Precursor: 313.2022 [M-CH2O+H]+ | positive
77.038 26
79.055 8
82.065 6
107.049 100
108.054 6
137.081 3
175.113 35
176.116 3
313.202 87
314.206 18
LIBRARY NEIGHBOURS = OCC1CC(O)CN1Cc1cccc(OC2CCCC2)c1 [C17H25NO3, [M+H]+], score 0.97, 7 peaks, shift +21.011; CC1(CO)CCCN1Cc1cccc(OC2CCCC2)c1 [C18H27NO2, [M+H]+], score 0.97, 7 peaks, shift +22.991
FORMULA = C19H26N4O2
GROUPS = methoxy, tertiary amine, benzene ring, pyrrolidine
SMILES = COC1CN(Cc2cccc(OC3CCCC3)c2)CC1c1c[nH]nn1
INSTRUMENT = Bruker timsTOF Pro 2
COLLISION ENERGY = stepped 20/40/60 eV
CCS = 183.0
